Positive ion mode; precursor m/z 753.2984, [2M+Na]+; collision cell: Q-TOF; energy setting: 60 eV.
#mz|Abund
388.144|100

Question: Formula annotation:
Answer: C21H20FN3O2
Question: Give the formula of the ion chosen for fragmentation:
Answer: C42H40F2N6NaO4+
